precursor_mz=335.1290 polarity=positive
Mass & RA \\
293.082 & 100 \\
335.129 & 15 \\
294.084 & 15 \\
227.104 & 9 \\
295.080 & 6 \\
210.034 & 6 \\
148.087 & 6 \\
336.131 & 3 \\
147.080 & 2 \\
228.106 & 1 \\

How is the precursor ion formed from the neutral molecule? [M+H]+. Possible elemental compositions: C22H14N4 (-0.4 ppm), C14H18N6O2S (+1.6 ppm), C11H25ClFN2O4P (-2.2 ppm), C14H20F6S (+8.2 ppm); 73 CHNOPSFCl formulas within 10 ppm. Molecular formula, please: C14H18N6O2S. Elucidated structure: Cc1nn(C)c2ncc(S(=O)(=O)Nc3ccnn3C(C)C)cc12. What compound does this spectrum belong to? 1,3-dimethyl-N-[1-(propan-2-yl)-1H-pyrazol-5-yl]-1H-pyrazolo[3,4-b]pyridine-5-sulfonamide. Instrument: Bruker timsTOF Pro 2. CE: 20 eV. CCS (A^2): 181.1.
